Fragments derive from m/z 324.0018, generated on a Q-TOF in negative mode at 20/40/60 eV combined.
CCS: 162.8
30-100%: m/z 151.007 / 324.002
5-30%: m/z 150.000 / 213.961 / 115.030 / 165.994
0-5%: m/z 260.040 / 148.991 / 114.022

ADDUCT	[M-H]-
FORMULA	C13H9ClFN3O2S
SMILES	O=S(=O)(Nc1cccc(F)c1)c1c[nH]c2ncc(Cl)cc12
